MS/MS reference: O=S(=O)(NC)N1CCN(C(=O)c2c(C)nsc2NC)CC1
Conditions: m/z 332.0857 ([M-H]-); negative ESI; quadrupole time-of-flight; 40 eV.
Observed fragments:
mz,intensity
98.007,2
112.009,2
127.033,14
164.083,2
166.099,12
170.039,3
184.055,6
237.082,4
239.097,100
Ion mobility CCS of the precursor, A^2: 168.2
